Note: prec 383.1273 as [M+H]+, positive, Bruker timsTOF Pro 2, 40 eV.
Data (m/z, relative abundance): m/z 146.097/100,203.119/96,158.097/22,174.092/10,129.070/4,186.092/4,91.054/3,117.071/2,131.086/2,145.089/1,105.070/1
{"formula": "C20H19ClN4O2", "smiles": "NC(=O)C1(c2ccccc2)CCN(Cc2nc(-c3cccc(Cl)c3)no2)C1"}
